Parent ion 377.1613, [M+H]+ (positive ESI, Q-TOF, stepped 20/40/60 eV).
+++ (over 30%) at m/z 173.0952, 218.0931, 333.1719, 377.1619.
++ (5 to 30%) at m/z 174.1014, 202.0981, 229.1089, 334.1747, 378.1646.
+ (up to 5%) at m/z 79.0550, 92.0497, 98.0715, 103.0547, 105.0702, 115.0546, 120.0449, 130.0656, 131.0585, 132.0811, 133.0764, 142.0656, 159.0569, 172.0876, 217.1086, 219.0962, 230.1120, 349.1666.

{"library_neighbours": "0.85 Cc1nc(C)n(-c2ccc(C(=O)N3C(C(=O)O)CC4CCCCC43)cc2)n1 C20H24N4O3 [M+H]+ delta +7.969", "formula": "C21H20N4O3", "fragments": "349.1666 C20H21N4O2+, 333.1719 C20H21N4O+, 229.1089 C12H13N4O+, 202.0981 C11H12N3O+, 92.0497 C6H6N+", "smiles": "Cc1nc(C)n(-c2ccc(C(=O)N3Cc4ccccc4CC3C(=O)O)cc2)n1"}
